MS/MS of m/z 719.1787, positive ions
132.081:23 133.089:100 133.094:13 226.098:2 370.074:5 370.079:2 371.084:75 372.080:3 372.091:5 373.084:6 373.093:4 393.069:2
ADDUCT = [2M+Na]+
NEUTRAL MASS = 348.0944
FORMULA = C17H17FN2O3S
GROUPS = amide, aniline nitrogen, sulfonamide, benzene ring, aryl fluoride
SMILES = c1c(S(=O)(=O)Nc2ccc3c(c2)CCC3)ccc(F)c1NC(C)=O
INSTRUMENT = Bruker timsTOF Pro 2
COLLISION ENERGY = 60 eV
CCS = 260.9
